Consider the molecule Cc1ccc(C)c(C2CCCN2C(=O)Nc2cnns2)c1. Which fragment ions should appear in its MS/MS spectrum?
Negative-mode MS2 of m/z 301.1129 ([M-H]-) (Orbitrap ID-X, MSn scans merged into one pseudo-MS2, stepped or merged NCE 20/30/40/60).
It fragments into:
strong (>30%): 41.9982 [CNO-] 70.9831 301.1127 [C15H17N4OS-]
medium (5-30%): 57.9755 99.0023 273.1067
weak (<5%): 71.9912 99.9862 114.9971 230.1009 239.1190
